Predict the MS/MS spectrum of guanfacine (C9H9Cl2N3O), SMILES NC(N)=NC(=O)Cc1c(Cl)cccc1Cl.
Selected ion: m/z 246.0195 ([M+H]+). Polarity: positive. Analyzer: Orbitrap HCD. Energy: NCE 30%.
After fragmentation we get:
mass_to_charge: [43.0291, 60.0555, 158.9761, 203.9975]
i: [5, 100, 27, 5]
